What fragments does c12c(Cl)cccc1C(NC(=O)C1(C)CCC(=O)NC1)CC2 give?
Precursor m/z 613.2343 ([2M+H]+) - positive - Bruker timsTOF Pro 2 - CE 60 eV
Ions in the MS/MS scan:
MZ: [151.032, 112.076, 157.098, 128.071, 140.071, 115.054, 116.062]
i: [1.00, 0.71, 0.69, 0.13, 0.06, 0.04, 0.03]
CCS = 239.1
